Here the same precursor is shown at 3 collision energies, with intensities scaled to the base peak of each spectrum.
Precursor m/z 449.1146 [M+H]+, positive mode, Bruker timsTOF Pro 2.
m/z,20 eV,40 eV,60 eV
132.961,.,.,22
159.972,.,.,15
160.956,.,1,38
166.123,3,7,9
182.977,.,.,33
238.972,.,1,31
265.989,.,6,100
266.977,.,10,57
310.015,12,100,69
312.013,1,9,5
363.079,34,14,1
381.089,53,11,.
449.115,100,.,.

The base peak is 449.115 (C21H23Cl2N4O3+) when the collision energy is low and 265.989 (C11H6Cl2N3O+) when it is high.
Fragments	381.089 C17H19Cl2N4O2+; 363.079 C17H17Cl2N4O+; 310.015 C13H10Cl2N3O2+; 265.989 C11H6Cl2N3O+; 160.956 C6H3Cl2O+; 132.961 C5H3Cl2+
Formula	C21H22Cl2N4O3
Smiles	CC1(C)CN(C(=O)C2CC2)CCN1C(=O)c1ccc(Oc2cccc(Cl)c2Cl)nn1
